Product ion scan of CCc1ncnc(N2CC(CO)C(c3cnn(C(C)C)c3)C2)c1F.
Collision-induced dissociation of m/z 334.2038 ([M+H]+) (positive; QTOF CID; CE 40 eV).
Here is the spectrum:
mz,intensity,formula
107.061,8,
121.077,10,
133.077,6,
139.055,3,
139.087,3,C7H11N2O+
142.078,9,C6H9FN3+
149.108,2,C9H13N2+
154.078,100,C7H9FN3+
234.116,4,C11H13FN5+
276.162,2,C14H19FN5+
292.158,40,C14H19FN5O+
334.205,33,C17H25FN5O+
CCS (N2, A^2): 187.4
